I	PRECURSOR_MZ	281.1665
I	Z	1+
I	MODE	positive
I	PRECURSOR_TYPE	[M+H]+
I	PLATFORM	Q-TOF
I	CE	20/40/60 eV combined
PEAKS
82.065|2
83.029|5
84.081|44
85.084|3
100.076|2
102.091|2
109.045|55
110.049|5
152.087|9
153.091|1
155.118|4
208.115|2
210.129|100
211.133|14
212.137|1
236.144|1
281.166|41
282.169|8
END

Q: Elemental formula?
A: C15H21FN2O2
Q: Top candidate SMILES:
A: CC(N)C(=O)N1CCC(OCc2ccccc2F)CC1
